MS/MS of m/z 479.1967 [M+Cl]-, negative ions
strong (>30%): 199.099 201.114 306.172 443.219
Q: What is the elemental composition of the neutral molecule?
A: C25H28N6O2
Q: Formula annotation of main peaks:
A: 443.219 C25H27N6O2-, 306.172 C18H20N5-, 201.114 C11H13N4-, 199.099 C11H11N4-
Q: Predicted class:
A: Organoheterocyclic compounds > Piperidines
Q: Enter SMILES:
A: Cc1noc(C)c1CC(=O)N1CCCC2(C1)Nc1cccnc1N=C2NCc1ccccc1
Q: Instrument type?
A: Orbitrap ID-X
Q: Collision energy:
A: stepped or merged NCE 15/20/60
